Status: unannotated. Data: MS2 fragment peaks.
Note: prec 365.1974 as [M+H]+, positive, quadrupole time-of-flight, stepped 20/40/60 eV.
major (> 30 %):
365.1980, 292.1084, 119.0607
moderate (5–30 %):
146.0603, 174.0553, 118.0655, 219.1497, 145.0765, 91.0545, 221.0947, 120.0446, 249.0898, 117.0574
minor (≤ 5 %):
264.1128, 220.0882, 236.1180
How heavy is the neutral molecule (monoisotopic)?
364.1899
State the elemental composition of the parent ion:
C21H25N4O2+
Provide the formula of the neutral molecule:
C21H24N4O2
Which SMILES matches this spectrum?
CCN(CC)C(=O)c1cccc(NC(=O)C(C)n2cnc3ccccc32)c1
